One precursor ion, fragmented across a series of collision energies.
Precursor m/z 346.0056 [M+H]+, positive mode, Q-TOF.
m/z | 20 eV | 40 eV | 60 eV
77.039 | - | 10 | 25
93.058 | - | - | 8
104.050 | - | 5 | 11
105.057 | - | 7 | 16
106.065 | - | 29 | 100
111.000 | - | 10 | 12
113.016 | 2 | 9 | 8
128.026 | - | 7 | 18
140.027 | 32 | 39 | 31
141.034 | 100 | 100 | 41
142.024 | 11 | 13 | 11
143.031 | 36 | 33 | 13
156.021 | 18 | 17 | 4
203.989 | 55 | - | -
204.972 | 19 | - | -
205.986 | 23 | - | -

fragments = 204.972 C7H6ClO3S+, 203.989 C7H7ClNO2S+, 140.027 C7H7ClN+, 128.026 C6H7ClN+, 111.000 C6H4Cl+, 106.065 C7H8N+, 105.057 C7H7N+, 104.050 C7H6N+
formula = C14H13Cl2NO3S
smiles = COc1ccc(Cl)cc1S(=O)(=O)Nc1cccc(Cl)c1C
